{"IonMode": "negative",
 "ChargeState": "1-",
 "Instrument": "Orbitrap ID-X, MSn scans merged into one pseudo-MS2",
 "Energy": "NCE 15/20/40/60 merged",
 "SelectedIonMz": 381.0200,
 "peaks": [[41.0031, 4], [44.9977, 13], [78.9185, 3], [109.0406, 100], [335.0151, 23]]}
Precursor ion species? [M+HCOO]-. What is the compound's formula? C13H13BrN4O2. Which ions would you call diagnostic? 78.9185 = bromide. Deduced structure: Cc1ccc(=O)n(CCNC(=O)c2cncc(Br)c2)n1.
